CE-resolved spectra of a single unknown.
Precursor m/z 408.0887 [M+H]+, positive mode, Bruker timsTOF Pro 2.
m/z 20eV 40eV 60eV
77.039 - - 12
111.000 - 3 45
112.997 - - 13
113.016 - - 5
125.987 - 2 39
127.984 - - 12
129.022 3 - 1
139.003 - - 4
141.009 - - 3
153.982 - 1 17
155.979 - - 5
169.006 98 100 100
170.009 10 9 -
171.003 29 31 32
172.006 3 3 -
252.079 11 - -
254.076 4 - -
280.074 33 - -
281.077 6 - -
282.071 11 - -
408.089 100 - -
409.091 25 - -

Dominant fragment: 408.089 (C19H20Cl2N3O3+) at low energy, 169.006 (C8H6ClO2+) at high energy.
- Assign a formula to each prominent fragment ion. 280.074 C14H15ClNO3+; 252.079 C13H15ClNO2+; 169.006 C8H6ClO2+; 111.000 C6H4Cl+; 77.039 C6H5+
- Formula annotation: C19H19Cl2N3O3
- Canonical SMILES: COc1ccc(Cl)cc1C(=O)N1CCC(C(=O)Nc2ccc(Cl)cn2)CC1
